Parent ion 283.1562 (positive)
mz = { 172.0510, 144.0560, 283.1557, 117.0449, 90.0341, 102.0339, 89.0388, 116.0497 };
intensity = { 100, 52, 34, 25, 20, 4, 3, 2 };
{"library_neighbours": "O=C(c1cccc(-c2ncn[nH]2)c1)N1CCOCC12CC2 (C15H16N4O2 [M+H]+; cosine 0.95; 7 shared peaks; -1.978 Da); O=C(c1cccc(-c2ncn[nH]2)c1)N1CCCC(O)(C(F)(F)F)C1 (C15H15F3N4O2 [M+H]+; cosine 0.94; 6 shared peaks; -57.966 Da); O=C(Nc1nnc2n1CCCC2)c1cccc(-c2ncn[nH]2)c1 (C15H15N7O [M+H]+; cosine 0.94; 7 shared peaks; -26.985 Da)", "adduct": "[M+H-H2O]+", "formula": "C16H20N4O2", "smiles": "CC(C)(O)CN(C(=O)c1ccc(-c2ncn[nH]2)cc1)C1CC1", "instrument": "Bruker timsTOF Pro 2", "collision_energy": "20/40/60 eV combined", "ccs": "167.7"}
